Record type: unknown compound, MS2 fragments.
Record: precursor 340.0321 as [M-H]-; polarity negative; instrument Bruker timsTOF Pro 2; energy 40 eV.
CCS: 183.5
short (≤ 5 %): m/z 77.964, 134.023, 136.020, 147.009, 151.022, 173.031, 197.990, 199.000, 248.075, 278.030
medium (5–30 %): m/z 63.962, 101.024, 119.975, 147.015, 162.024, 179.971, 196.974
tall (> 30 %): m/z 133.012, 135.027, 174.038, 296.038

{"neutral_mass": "341.0392", "fragments": "196.974 C8H5O2S2-; 179.971 C8H4OS2-; 162.024 C5H8NO3S-; 135.027 C8H7S-; 133.012 C8H5S-; 119.975 C2H2NO3S-; 101.024 C4H5O3-; 63.962 O2S-", "formula": "C14H15NO5S2", "rdbe": "8", "groups": "carboxylic acid; sulfonamide; benzene ring; morpholine; thiophene", "smiles": "c1cccc2c(S(=O)(=O)N3CCOCC3CC(=O)O)csc12", "name": "2-[4-(1-benzothiophene-3-sulfonyl)morpholin-3-yl]acetic acid"}
